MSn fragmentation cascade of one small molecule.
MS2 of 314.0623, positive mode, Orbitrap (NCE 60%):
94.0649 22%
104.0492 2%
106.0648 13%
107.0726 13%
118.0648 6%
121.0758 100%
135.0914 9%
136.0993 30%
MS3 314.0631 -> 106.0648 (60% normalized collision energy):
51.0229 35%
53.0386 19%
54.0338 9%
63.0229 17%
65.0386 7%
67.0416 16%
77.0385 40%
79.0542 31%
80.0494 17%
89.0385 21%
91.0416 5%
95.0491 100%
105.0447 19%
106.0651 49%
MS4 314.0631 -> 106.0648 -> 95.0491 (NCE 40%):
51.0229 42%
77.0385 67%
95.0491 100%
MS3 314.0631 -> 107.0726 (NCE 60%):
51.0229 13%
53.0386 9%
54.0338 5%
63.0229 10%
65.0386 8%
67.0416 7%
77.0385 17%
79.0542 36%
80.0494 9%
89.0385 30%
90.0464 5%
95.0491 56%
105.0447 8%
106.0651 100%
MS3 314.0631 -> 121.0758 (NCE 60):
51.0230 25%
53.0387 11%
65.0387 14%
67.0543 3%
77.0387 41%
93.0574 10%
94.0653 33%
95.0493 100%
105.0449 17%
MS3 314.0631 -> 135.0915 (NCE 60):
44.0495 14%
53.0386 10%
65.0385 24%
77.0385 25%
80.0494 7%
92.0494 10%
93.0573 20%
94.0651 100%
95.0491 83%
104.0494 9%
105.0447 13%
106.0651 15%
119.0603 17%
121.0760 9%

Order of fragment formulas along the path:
C12H16N3O3S2+ -(C5H8N2O3S2)-> C7H8N+
C12H16N3O3S2+ -(C5H7N2O3S2)-> C7H9N+
C12H16N3O3S2+ -(C5H7NO3S2)-> C7H9N2+
C12H16N3O3S2+ -(C4H5NO3S2)-> C8H11N2+
Determine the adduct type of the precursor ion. [M+H]+. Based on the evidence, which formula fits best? C12H15N3O3S2. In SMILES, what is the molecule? N(C)(C)c1ccccc1NS(=O)(=O)c1cc(OC)ns1.
